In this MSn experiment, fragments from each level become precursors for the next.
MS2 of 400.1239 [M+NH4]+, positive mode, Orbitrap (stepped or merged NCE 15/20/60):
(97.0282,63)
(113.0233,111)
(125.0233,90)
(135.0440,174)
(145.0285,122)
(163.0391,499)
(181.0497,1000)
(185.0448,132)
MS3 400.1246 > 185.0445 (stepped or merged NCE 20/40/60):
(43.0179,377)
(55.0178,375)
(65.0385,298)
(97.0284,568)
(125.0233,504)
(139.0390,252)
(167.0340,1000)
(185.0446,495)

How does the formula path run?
C17H22NO10+ -(C9H13NO5)-> C8H9O5+
Which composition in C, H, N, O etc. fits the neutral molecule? C17H18O10. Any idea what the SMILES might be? O1C(C(=O)O)=CC(O)C(OC(=O)C=Cc2ccc(O)c(O)c2)C1C(O)CO.
